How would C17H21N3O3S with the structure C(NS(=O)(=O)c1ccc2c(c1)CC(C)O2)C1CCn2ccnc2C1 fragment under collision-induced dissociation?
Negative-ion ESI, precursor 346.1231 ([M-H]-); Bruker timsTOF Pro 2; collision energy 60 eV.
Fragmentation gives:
Mass        height [%]
=======================
79.9812     13
80.0382     8
132.0572    10
133.0523    14
133.0657    32
148.0527    6
197.0275    14
212.0392    100
